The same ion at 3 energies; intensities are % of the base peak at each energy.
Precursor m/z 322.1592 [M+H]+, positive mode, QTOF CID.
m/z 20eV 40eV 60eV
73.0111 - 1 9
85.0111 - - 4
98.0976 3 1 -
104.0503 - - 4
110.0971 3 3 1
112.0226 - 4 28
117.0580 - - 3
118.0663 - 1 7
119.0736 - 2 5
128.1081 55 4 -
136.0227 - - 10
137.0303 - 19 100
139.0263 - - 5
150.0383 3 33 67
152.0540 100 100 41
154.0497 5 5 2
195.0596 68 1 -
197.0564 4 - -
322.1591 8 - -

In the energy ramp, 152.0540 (C8H10NS+) starts as the base peak and 137.0303 (C7H7NS+) ends as it.
fragments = 195.0596 C9H11N2OS+; 152.0540 C8H10NS+; 150.0383 C8H8NS+; 137.0303 C7H7NS+; 128.1081 C7H14NO+; 112.0226 C5H6NS+
formula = C16H23N3O2S
smiles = Cc1cnc(C(NC(=O)N2CCC3(CCO3)CC2)C2CC2)s1
